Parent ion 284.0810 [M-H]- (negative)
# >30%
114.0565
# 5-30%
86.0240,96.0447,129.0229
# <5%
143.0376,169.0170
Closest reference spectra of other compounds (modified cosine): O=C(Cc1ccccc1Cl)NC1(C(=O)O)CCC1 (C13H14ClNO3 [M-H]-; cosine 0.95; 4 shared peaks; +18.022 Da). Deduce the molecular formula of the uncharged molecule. C12H16ClN3O3. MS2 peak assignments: 114.0565 C5H8NO2-; 96.0447 C5H6NO-; 86.0240 C3H4NO2-. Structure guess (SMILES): Cc1nn(CC(=O)NC2(C(=O)O)CCC2)c(C)c1Cl. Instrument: Bruker timsTOF Pro 2. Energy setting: 40 eV. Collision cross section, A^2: 170.3.
